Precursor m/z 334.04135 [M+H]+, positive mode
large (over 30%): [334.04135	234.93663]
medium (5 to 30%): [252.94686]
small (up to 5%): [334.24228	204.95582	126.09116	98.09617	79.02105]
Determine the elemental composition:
C11H16IN3O
Write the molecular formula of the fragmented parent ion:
C11H17IN3O+
What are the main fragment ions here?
234.93663 C5H4IN2O+
2D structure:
Cn1cc(I)c(C(=O)N2CCCCCC2)n1
MS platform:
Orbitrap ID-X
Collision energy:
NCE 20%
